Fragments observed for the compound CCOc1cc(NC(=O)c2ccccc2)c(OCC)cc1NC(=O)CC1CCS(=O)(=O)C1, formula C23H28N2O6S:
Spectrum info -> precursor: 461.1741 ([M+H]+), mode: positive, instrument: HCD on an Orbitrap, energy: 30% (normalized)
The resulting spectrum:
301.1548:16 196.1207:8 105.0334:100
